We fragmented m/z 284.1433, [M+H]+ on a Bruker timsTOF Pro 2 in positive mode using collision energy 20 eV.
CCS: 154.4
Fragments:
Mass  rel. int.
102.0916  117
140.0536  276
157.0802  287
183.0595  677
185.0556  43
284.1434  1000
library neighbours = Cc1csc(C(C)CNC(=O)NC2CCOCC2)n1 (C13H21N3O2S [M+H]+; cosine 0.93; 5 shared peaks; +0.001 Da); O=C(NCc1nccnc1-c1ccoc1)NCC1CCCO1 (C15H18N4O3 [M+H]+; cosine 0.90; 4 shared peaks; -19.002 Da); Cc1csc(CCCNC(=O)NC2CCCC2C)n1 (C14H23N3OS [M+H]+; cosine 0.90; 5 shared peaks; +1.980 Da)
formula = C13H21N3O2S
rdbe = 5
smiles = Cc1nc(C)c(CCNC(=O)NCC2CCOC2)s1
